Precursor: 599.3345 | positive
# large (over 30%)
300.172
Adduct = [2M+H]+
Formula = C17H21N3O2
Fragments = 300.172 C17H22N3O2+
Rdbe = 9
Instrument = Bruker timsTOF Pro 2
Collision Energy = 40 eV
Ccs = 250.9
